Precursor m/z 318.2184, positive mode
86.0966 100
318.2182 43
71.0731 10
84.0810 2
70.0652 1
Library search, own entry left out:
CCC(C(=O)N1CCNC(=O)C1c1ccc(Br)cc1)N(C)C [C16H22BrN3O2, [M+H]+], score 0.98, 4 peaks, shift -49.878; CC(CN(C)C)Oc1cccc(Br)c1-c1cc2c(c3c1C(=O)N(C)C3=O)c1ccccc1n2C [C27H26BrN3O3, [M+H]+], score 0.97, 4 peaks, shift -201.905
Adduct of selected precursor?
[M+H]+
Which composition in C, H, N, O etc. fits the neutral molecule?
C18H27N3O2
Identify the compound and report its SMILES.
CCC(C(=O)NCC1CC(=O)N(C)C1c1ccccc1)N(C)C
Instrument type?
Bruker timsTOF Pro 2
CE:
stepped 20/40/60 eV
CCS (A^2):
174.0
